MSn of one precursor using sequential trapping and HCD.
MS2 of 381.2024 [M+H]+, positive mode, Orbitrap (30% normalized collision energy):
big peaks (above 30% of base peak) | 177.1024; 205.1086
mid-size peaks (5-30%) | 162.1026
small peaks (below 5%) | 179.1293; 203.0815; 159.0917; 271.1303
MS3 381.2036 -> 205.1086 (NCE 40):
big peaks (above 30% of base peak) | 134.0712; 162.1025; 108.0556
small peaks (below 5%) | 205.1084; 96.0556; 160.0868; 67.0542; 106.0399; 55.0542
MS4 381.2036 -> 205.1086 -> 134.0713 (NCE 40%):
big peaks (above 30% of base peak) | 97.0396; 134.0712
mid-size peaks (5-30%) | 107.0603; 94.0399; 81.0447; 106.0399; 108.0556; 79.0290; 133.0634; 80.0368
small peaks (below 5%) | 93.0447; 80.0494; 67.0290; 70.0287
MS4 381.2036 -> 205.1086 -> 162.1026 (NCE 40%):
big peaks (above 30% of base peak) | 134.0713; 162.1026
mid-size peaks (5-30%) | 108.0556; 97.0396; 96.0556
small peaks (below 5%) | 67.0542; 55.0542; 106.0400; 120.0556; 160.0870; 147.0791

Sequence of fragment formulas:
C20H25N6O2+ -(C10H12N2O)-> C10H13N4O+ -(C3H5NO)-> C7H8N3+
C20H25N6O2+ -(C10H12N2O)-> C10H13N4O+ -(CHNO)-> C9H12N3+
Question: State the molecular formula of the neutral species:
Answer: C20H24N6O2
Question: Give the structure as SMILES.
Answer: O=C(Nc1ccccc1N1CCCC1=O)NC1CCCN(c2ncccn2)C1
